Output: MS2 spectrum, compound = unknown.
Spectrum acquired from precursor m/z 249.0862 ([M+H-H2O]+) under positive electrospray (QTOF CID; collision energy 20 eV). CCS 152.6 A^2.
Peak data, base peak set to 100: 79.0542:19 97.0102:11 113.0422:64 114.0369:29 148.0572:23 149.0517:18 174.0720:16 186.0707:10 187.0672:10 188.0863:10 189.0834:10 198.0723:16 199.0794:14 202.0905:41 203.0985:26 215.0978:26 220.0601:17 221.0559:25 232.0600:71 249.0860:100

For [M+H-H2O]+ the neutral molecule weighs 249.0862 + 17.0033 = 266.0895.
28 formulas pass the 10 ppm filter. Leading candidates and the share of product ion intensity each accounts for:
C10H16F2N2O2S -2.1 ppm, 94%
C13H15FN2OS +2.2 ppm, 100%
C10H13F3N2O3 +6.2 ppm, 83%
Given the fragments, C13H15FN2OS is the most plausible formula (+2.2 ppm; RDBE 7).
Diagnostic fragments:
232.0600 C13H11FNS+, loss of ammonia (H3N)
221.0559 C11H10FN2S+, loss of ethylene (C2H4)
215.0978 C13H12FN2+, loss of hydrogen sulfide (H2S)
203.0985 C12H12FN2+, loss of CH2S
202.0905 C12H11FN2+, loss of CH3S
114.0369 C5H8NS+, loss of C8H6FN
113.0422 C6H9S+, loss of C7H5FN2
Observed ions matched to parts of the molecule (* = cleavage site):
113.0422 *CC1(*)CCSCC1
What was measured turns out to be N#Cc1c(F)cccc1NCC1(O)CCSCC1, i.e. C13H15FN2OS.
Other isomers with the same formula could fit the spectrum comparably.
